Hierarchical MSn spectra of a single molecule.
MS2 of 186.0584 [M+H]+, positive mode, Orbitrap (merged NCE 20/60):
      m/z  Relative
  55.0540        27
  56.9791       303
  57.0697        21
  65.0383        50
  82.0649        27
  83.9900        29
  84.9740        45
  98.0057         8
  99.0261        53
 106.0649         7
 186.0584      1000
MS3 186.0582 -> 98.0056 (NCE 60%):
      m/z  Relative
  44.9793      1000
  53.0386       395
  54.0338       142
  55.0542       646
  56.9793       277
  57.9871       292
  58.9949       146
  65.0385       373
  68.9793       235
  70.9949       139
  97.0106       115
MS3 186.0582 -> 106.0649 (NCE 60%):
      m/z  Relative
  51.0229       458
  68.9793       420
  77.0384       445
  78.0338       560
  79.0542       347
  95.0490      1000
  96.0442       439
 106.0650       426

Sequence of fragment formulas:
C8H12NO2S+ -(C4H8O2)-> C4H4NS+
{"formula": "C8H11NO2S", "smiles": "CC(C)Cc1nc(C(=O)O)cs1", "name": "2-(2-methylpropyl)-1,3-thiazole-4-carboxylic acid"}
